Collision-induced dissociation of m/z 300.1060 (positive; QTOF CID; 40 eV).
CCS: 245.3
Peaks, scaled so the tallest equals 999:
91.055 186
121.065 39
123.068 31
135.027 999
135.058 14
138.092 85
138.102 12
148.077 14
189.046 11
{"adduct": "[M+H]+", "formula": "C17H17NO2S", "name": "N-(3-hydroxy-2,4-dimethylphenyl)-2,3-dihydro-1-benzothiophene-3-carboxamide", "smiles": "Cc1ccc(NC(=O)C2CSc3ccccc32)c(C)c1O"}
